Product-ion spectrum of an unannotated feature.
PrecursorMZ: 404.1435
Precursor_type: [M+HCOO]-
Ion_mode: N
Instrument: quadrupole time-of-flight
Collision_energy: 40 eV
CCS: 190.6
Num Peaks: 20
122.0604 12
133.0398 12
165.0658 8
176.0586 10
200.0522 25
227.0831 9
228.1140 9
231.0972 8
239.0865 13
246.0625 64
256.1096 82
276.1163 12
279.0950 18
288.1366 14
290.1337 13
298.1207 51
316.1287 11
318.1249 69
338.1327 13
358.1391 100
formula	C16H20F3N3O3
smiles	COc1cc(C(=O)N2CC(NC(C)=O)CCC2C(F)(F)F)cc(C)n1
name	N-[1-(2-methoxy-6-methylpyridine-4-carbonyl)-6-(trifluoromethyl)piperidin-3-yl]acetamide
